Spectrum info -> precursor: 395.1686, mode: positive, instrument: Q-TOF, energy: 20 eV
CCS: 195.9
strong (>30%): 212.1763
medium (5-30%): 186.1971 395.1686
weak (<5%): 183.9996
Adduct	[M+H]+
Formula	C17H26N6OS2
Fragments	212.1763 C11H22N3O+; 186.1971 C10H24N3+
Smiles	CC(C)C(CNC(=O)Nc1nnc(-c2ccsc2)s1)N1CCN(C)CC1
Name	1-[3-methyl-2-(4-methylpiperazin-1-yl)butyl]-3-[5-(thiophen-3-yl)-1,3,4-thiadiazol-2-yl]urea
